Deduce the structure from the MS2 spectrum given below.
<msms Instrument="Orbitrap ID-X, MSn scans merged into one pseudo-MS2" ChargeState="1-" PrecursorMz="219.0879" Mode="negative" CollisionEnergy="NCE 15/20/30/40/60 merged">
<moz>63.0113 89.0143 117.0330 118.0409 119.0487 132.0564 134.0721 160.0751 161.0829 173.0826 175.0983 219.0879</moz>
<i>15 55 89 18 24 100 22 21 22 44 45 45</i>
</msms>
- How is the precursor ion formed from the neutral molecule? [M-H]-
- What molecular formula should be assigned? C10H12N4O2
- Structure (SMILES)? Cc1nn(C)cc1-c1ccn(CC(=O)O)n1
